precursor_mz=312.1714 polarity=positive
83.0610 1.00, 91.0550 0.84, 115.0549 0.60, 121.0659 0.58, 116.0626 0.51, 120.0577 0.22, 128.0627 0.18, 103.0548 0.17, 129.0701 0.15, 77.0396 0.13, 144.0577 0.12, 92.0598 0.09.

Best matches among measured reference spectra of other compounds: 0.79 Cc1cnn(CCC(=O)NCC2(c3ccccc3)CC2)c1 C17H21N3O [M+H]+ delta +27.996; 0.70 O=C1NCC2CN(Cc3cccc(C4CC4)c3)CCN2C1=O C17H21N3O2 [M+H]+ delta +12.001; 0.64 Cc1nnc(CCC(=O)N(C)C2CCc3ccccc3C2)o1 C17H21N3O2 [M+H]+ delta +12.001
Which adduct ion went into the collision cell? [M+H]+
Formula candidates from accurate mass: C18H21N3O2 (+2.4 ppm), C10H25N5O4S (+4.5 ppm), C13H21F4N3O (+6.6 ppm); 24 CHNOPSFCl formulas within 10 ppm
What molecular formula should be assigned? C18H21N3O2
Peak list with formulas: 121.0659 C8H9O+, 116.0626 C9H8+, 115.0549 C9H7+, 91.0550 C7H7+, 83.0610 C4H7N2+
Enter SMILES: C#CCOc1ccc(CCNC(=O)CCn2cc(C)cn2)cc1
Instrument: Bruker timsTOF Pro 2
Energy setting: 60 eV
CCS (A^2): 168.2
